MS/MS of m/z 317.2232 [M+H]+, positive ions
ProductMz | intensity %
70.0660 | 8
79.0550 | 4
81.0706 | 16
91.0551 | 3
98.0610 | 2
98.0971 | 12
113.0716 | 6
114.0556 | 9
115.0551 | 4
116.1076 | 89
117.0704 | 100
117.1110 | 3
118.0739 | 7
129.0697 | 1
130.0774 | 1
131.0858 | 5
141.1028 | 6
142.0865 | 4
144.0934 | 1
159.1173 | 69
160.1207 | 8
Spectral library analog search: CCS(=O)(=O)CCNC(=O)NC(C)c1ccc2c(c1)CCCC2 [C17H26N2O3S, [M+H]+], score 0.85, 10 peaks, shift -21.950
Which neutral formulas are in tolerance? C19H28N2O2 (+2.7 ppm), C14H28F4N2O (+6.8 ppm), C12H25FN8O (+7.6 ppm); 12 CHNOPSFCl formulas within 10 ppm
Molecular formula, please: C19H28N2O2
Fragment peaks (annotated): 159.1173 C12H15+, 117.0704 C9H9+, 116.1076 C6H14NO+
For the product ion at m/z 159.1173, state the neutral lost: C7H14N2O2
What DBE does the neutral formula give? 7
Enter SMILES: CC1(C)CCC(NC(=O)N2CCCC2CCO)c2ccccc21
Instrument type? Bruker timsTOF Pro 2
CE: 40 eV
CCS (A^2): 183.2
